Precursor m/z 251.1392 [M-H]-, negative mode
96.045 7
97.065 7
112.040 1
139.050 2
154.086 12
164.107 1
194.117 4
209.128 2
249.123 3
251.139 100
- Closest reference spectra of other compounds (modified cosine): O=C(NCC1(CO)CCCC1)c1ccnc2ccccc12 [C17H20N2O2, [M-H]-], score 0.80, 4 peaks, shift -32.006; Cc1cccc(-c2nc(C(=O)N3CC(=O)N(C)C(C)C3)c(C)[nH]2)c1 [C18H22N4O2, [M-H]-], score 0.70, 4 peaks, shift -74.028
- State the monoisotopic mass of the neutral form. 252.1474
- Elemental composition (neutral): C13H20N2O3
- Fragmentation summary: 154.086 C8H12NO2-; 97.065 C6H9O-; 96.045 C5H6NO-
- Canonical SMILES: c1(C)onc(C)c1C(=O)NCC1(CO)CCCC1
- Instrument: Orbitrap ID-X
- Which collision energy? NCE 20%
